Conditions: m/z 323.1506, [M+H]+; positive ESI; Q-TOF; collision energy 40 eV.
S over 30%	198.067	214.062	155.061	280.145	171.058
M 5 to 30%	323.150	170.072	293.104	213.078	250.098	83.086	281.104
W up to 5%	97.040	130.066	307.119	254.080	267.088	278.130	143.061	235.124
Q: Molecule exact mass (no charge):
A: 322.1430
Q: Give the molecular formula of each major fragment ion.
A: 293.104 C16H13N4O2+, 213.078 C11H9N4O+, 171.058 C10H7N2O+, 155.061 C10H7N2+, 83.086 C6H11+
Q: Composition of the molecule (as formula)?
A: C18H18N4O2
Q: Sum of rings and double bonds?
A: 12
Q: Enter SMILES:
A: CC(C)(c1nc(-c2ccc(Oc3ncccn3)cc2)no1)C1CC1
